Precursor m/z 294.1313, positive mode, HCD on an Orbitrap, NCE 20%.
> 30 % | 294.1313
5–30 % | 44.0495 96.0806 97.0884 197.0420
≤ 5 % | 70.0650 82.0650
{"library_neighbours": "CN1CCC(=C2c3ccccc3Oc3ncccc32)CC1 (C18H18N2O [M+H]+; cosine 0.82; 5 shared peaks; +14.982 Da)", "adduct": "[M+H]+", "candidate_formulas": "C19H19NS (+0.7 ppm), C9H17F2N7S (+2.1 ppm), C10H19F4NO4 (-3.4 ppm), C7H19F3N5O2P (+4.0 ppm); 15 CHNOPSFCl formulas within 5 ppm", "formula": "C19H19NS", "fragments": "197.0420 C13H9S+, 96.0806 C6H10N+, 44.0495 C2H6N+", "class": "1-benzothiopyrans", "smiles": "CN1CCC(=C2c3ccccc3Sc3ccccc32)CC1", "name": "pimethixene"}
